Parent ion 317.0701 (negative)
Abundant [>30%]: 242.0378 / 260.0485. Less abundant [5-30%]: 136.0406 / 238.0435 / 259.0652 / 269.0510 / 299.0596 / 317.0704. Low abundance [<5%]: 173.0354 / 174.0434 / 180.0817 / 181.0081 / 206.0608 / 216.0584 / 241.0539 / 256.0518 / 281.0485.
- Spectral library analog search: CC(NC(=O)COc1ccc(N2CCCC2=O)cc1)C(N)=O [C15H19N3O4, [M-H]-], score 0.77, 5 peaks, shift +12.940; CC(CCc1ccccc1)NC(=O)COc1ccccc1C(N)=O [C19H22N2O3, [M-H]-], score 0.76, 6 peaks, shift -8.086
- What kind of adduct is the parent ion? [M-H]-
- Formula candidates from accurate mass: C7H17ClFN6O3P (+0.5 ppm), C16H15ClN2O3 (+0.8 ppm), C17H10F4N2 (-2.0 ppm), C10H19FO8S (-3.4 ppm), C11H16Cl2N6O (+3.5 ppm); 76 CHNOPSFCl formulas within 10 ppm
- Deduce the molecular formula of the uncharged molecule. C16H15ClN2O3
- Major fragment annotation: 299.0596 C16H12ClN2O2-; 174.0434 C9H6N2O2-; 136.0406 C7H6NO2-
- Which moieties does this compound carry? amide, benzene ring, aryl chloride
- Structure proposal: NC(=O)c1ccccc1OCC(=O)NCc1cccc(Cl)c1
- MS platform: Bruker timsTOF Pro 2
- CE: 20 eV
- CCS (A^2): 174.8
